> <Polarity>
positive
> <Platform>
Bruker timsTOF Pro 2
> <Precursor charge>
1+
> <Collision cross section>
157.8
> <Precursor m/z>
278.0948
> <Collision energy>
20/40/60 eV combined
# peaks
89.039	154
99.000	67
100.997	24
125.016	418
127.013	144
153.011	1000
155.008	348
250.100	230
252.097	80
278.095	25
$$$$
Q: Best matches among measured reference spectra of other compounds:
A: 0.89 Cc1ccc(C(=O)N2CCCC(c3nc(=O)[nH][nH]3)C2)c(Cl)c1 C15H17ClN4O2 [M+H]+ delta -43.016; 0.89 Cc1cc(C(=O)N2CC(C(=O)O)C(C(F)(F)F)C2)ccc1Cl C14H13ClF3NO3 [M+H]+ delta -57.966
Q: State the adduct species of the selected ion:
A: [M+H-NH3]+
Q: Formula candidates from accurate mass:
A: C8H19ClN8S (-0.4 ppm), C15H19ClN2O2 (+1.9 ppm), C8H13F3N8O (-8.1 ppm), C16H14N4O2 (+8.1 ppm), C10H16F6N2O (-8.9 ppm); 33 CHNOPSFCl formulas within 10 ppm
Q: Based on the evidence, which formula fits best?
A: C15H19ClN2O2
Q: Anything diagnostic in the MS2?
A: 125.016 = chlorobenzyl
Q: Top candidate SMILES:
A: c1ccc(C)c(Cl)c1C(=O)N(C)C1(C(N)=O)CCCC1
